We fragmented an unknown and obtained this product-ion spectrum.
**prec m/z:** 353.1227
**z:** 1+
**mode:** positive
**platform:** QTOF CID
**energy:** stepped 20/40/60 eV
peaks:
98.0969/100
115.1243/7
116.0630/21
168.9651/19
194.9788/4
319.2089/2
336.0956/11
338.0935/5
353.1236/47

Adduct [M+H]+ -> M = 353.1227 - 1.0073 = 352.1154 Da
Allowing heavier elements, C17H25BrN2O fits at +1.1 ppm (RDBE 6).
Main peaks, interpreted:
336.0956 C17H23BrNO+, loss of ammonia (H3N)
168.9651 C7H6Br+, loss of C10H20N2O
116.0630 C9H8+, loss of C8H18BrN2O
115.1243 C6H15N2+, loss of C11H11BrO
98.0969 C6H12N+, loss of C11H14BrNO
Proposed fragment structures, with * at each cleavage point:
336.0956 *C1CCN(C(=O)CCCCc2ccc(Br)cc2)C(C)C1
168.9651 *Cc1ccc(Br)cc1
116.0630 *CCCc1ccc(*)cc1
115.1243 *N1CCC(N)CC1C
Identified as c1cc(Br)ccc1CCCCC(=O)N1CCC(N)CC1C (molecular formula C17H25BrN2O).
Configuration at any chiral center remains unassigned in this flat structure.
